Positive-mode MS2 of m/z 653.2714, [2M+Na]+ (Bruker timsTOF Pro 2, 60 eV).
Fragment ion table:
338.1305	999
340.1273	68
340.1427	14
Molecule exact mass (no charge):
315.1405
Proposed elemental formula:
C17H21N3OS
Fragment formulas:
338.1305 C17H21N3NaOS+
